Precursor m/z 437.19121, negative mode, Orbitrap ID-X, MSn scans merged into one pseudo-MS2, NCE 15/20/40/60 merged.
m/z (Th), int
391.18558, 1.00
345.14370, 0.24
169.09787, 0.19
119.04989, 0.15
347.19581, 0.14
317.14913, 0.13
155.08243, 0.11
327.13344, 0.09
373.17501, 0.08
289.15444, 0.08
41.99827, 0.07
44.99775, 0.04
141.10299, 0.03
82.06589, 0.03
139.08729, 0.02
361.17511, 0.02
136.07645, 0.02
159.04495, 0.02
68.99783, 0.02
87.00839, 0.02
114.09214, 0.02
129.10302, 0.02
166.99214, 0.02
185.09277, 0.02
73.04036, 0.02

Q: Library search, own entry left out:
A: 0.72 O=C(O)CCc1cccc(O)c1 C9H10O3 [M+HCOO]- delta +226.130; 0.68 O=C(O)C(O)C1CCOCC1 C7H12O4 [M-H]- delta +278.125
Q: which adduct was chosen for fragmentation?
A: [M+HCOO]-
Q: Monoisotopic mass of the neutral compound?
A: 392.1947
Q: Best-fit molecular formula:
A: C20H28N2O6
Q: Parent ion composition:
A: C21H29N2O8-
Q: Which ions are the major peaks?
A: 391.18558 C20H27N2O6-; 345.14370 C18H21N2O5-; 169.09787 C8H13N2O2-
Q: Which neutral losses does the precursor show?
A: CH2O2 (formic acid from the adduct) to 391.18558
Q: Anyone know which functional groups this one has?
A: ester, amide, phenol, benzene ring, epoxide
Q: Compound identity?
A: JPM-OEt
Q: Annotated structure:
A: CCOC(=O)C1OC1C(=O)NC(CC(C)C)C(=O)NCCc1ccc(O)cc1
